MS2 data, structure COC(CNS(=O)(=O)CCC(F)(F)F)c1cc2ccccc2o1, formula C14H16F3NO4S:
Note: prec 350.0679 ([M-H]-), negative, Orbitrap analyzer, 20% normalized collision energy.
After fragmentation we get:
63.9625(3) [O2S-] 64.9703(3) [HO2S-] 82.9609(5) 161.0610(5) [C10H9O2-] 190.0876(7) [C11H12NO2-]
254.0493(100) [C11H12NO4S-] 330.0618(2) [C14H14F2NO4S-] 350.0680(3) [C14H15F3NO4S-]
